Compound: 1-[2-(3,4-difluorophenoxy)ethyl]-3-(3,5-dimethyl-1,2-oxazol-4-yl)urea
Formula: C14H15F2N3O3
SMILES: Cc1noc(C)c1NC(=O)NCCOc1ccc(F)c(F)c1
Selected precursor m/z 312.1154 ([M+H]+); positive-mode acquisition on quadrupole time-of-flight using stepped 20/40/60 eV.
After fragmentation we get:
174.074; 1000 = C8H10F2NO+ | 182.093; 952 | 113.072; 897 = C5H9N2O+ | 96.046; 559
86.061; 426 | 312.116; 291 = C14H16F2N3O3+ | 72.046; 290 = C3H6NO+ | 127.036; 174 = C7H5F2+
